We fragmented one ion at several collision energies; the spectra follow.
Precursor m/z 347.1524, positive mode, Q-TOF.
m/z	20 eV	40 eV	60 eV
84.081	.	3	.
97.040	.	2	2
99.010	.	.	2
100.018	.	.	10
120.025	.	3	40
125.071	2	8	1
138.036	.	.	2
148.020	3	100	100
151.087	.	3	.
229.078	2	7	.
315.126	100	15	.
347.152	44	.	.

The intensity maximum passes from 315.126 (C16H16FN4O2+) at low energy to 148.020 (C8H3FNO+) at high energy.
Adduct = [M+H]+
Formula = C17H19FN4O3
Smiles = COCCN1C(=O)NC2CN(C(=O)c3ccc(F)c(C#N)c3)CCC21
